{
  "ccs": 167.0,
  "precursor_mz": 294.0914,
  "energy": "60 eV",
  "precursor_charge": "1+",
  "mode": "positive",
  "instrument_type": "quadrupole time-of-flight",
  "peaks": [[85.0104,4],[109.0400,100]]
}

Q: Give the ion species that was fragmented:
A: [M+H]+
Q: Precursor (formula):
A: C13H16N3O3S+
Q: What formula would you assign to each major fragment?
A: 109.0400 C5H5N2O+
Q: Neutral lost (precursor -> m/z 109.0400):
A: C8H11NO2S
Q: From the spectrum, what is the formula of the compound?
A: C13H15N3O3S
Q: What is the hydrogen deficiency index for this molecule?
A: 8
Q: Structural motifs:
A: ester, amide, thiophene, pyrazole
Q: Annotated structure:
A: CCOC(=O)c1sc(NC(=O)c2ccn(C)n2)cc1C
